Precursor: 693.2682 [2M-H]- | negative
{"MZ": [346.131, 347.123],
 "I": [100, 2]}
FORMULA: C19H17N5O2
INSTRUMENT: Bruker timsTOF Pro 2
COLLISION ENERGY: 40 eV
CCS: 270.8
